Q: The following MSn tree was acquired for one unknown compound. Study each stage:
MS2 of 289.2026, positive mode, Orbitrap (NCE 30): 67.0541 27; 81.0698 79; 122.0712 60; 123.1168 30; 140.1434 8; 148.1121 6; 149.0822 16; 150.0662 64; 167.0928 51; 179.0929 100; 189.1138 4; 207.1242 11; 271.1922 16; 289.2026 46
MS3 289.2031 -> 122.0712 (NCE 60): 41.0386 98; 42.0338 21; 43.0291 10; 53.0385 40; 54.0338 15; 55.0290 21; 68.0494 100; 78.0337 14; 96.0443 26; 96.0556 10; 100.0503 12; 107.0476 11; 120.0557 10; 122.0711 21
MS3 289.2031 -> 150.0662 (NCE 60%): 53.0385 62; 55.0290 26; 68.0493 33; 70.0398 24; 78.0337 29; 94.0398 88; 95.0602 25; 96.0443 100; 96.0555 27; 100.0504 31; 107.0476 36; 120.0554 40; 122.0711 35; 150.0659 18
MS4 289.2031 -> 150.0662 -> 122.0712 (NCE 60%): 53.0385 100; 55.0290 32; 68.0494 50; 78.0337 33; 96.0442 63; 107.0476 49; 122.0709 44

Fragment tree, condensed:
C16H25N4O+ -(C10H17NO)-> C6H8N3+
C16H25N4O+ -(C9H17N)-> C7H8N3O+ -(CO)-> C6H8N3+
{"adduct": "[M+H]+", "formula": "C16H24N4O", "smiles": "O=C(NC1CC1C1CCCCC1)C1CCCn2ncnc21"}
